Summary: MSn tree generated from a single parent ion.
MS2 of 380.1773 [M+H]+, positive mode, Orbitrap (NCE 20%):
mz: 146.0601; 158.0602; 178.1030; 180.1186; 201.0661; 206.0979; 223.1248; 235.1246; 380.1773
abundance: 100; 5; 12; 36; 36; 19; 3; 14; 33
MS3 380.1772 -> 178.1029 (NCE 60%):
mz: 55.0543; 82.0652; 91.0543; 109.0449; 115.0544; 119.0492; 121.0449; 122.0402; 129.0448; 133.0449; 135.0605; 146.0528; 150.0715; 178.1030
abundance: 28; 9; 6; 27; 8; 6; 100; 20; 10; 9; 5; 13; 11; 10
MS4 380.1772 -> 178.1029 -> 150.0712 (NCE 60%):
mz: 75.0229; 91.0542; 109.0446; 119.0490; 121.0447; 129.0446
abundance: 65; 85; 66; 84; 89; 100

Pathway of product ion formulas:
C22H23FN3O2+ -(C11H10N2O2)-> C11H13FN+ -(C2H4)-> C9H9FN+
formula	C22H22FN3O2
smiles	O=C(NCc1c[nH]c(=O)c2ccccc12)N1CCCCC1c1ccc(F)cc1
